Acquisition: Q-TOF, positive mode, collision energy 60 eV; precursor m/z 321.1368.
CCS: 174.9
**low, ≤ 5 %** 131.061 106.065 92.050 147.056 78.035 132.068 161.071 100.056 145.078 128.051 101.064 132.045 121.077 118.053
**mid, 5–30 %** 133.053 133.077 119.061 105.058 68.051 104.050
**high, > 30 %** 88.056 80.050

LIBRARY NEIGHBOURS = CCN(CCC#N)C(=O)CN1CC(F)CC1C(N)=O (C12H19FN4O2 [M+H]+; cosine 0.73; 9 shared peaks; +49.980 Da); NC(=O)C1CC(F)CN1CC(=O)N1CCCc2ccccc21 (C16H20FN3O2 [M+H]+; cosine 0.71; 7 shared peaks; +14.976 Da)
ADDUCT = [M+H]+
FORMULA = C15H17FN4O3
PRECURSOR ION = C15H18FN4O3+
FRAGMENTS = 133.077 C5H10FN2O+; 119.061 C4H8FN2O+; 88.056 C4H7FN+
SMILES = NC(=O)C1CC(F)CN1CC(=O)N1CC(=O)Nc2ccccc21
NAME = (2S,4R)-4-fluoro-1-[2-oxo-2-(3-oxo-1,2,3,4-tetrahydroquinoxalin-1-yl)ethyl]pyrrolidine-2-carboxamide
